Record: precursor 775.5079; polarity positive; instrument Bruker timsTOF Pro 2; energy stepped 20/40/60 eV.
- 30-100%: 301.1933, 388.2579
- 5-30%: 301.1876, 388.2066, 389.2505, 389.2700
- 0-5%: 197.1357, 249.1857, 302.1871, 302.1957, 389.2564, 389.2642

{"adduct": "[2M+H]+", "formula": "C22H33N3O3", "fragments": "388.2579 C22H34N3O3+", "rdbe": "8", "smiles": "CC(C)(C)C(=O)N1CCC(C(=O)Nc2ccc(CN3CCOCC3)cc2)CC1"}
